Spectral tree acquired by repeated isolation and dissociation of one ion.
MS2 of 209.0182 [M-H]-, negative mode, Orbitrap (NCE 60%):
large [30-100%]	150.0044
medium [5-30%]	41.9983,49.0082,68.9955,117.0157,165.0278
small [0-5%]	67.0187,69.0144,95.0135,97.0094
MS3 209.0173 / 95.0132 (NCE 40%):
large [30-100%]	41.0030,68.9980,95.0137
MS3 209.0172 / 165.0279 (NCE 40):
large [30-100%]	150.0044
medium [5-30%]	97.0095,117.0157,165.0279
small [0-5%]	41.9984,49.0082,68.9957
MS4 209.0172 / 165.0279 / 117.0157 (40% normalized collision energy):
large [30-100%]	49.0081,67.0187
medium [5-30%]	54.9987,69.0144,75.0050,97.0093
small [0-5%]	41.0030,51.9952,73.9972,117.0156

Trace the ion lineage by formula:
C6H4F3N2O3-, minus CO2 gives C5H4F3N2O-, minus FHN2 gives C5H3F2O-
Formula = C6H5F3N2O3
Smiles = O=C(O)CN1N=C(C(F)(F)F)CC1=O
